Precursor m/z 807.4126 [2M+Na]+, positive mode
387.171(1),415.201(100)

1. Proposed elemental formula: C21H29FN2O4
2. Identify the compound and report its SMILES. C(NC(=O)C(O)C(C)C)C1(O)CCN(C(=O)C2(c3ccc(F)cc3)CCC2)C1
3. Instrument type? Bruker timsTOF Pro 2
4. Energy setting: 20/40/60 eV combined
5. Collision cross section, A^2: 276.8
